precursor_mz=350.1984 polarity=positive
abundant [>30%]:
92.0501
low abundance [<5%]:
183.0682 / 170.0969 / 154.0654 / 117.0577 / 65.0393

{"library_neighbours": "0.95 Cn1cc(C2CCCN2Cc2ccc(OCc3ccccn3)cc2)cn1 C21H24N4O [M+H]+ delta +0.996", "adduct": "[M+H]+", "candidate_formulas": "C20H23N5O (+2.5 ppm), C12H27F4N5S (-3.5 ppm), C17H29F2NO2S (+6.9 ppm), C11H26F3N5O4 (-7.3 ppm); 27 CHNOPSFCl formulas within 10 ppm", "formula": "C20H23N5O", "precursor_ion": "C20H24N5O+", "groups": "tertiary amine; benzene ring; pyridine; piperidine", "smiles": "c1ccc(COc2ccc(CN3CCCC(n4cncn4)C3)cc2)nc1", "instrument": "Bruker timsTOF Pro 2", "collision_energy": "60 eV", "ccs": "190.3"}
